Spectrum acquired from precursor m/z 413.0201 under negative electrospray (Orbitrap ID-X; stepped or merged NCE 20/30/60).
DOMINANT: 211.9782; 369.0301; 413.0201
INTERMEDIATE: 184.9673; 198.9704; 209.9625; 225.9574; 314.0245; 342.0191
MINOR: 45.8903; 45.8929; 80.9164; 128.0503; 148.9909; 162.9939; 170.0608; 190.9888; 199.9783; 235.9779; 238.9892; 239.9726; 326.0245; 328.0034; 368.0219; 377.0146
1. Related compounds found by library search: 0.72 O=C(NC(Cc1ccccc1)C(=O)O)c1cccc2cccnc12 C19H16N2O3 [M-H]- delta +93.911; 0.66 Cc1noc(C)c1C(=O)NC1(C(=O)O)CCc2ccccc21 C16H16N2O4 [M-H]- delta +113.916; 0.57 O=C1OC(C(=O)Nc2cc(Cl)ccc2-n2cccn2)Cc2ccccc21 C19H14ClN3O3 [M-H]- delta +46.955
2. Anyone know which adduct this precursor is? [M-H]-
3. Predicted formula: C19H12Cl2N4O3
4. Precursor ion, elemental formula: C19H11Cl2N4O3-
5. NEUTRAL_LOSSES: CO2 (carbon dioxide) to 369.0301
6. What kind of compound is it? Benzofurans / Benzofuranones
7. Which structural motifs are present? lactone, benzene ring, imidazole, pyrazole, aryl chloride
8. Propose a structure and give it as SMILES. c1(-n2[nH]c(C)c(C3OC(=O)c4ccccc43)c2=O)nc2c(Cl)c(Cl)ccc2[nH]1
